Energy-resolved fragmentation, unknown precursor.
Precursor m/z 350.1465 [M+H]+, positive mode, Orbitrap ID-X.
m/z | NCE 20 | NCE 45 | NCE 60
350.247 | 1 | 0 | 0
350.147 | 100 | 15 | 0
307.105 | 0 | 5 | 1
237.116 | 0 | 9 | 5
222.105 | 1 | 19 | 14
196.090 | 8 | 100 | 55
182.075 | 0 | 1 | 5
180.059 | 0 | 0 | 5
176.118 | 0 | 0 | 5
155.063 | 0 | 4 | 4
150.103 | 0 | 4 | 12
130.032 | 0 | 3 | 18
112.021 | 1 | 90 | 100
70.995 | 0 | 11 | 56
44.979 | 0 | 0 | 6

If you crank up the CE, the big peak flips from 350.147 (C16H24N5S2+) to 112.021 (C5H6NS+).
{"fragments": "222.105 C11H16N3S+; 196.090 C9H14N3S+; 150.103 C8H12N3+; 112.021 C5H6NS+", "formula": "C16H23N5S2", "smiles": "Cc1nc(CN2CCN(c3cc(CC)nc(SC)n3)CC2)cs1"}
